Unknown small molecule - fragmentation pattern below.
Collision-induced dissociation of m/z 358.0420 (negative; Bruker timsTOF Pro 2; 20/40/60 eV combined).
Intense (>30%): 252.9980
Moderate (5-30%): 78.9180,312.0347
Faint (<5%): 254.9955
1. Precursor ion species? [M+HCOO]-
2. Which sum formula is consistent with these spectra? C12H16BrN3O2
3. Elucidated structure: NC(=O)CC1(O)CCCN(c2cncc(Br)c2)C1
